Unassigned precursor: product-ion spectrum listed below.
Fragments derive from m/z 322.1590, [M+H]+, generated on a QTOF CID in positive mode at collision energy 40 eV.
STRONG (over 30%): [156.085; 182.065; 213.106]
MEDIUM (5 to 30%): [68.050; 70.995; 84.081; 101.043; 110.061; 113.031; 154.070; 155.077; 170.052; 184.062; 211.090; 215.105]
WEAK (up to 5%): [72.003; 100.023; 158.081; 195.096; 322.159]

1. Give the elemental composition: C16H23N3O2S
2. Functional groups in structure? amide; thiazole
3. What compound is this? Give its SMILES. CCCCc1nc(C)c(C(=O)N(C)Cc2c(C)noc2C)s1
